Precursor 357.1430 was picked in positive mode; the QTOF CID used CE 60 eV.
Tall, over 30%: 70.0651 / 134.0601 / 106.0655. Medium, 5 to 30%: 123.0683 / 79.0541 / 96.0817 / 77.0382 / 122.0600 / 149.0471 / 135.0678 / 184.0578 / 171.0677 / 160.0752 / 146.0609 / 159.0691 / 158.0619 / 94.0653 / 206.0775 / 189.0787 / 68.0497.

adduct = [M+H]+
formula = C17H19F3N2O3
groups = amide; lactam; benzene ring; trifluoromethyl
smiles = Cc1ccc(NC(=O)C2CC(=O)N(C3CC3)C2)c(OCC(F)(F)F)c1
